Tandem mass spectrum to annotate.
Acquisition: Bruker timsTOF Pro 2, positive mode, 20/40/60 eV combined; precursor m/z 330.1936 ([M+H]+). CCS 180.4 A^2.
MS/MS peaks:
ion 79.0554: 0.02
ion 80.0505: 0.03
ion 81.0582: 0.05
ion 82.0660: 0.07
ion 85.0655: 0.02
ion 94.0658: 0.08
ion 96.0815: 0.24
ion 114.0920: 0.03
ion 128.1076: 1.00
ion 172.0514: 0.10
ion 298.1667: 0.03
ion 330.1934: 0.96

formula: C17H23N5O2
name: N-{[(2S,4S)-4-methoxy-1-methylpyrrolidin-2-yl]methyl}-N-methyl-1-phenyl-1H-1,2,4-triazole-3-carboxamide
smiles: COC1CC(CN(C)C(=O)c2ncn(-c3ccccc3)n2)N(C)C1
